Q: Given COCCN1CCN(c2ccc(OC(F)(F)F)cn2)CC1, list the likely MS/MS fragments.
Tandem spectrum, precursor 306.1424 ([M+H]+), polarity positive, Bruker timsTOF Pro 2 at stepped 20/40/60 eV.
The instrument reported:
	205.059/100 C8H8F3N2O+
	306.143/79 C13H19F3N3O2+
	231.074/20 C10H10F3N2O+
	162.017/20 C6H3F3NO+
	102.092/10 C5H12NO+
	70.065/5 C4H8N+
	203.043/5 C8H6F3N2O+
	96.025/5
Ion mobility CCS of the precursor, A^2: 167.6
